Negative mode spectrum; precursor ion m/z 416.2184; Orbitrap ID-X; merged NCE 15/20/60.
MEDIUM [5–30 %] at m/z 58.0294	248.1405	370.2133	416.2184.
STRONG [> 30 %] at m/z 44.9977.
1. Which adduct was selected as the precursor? [M+HCOO]-
2. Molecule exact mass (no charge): 371.2209
3. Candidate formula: C21H29N3O3
4. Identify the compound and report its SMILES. CC(=O)NCC12CC(C(=O)NCCc3ccccc3)(C1)C1(CCNCC1)O2
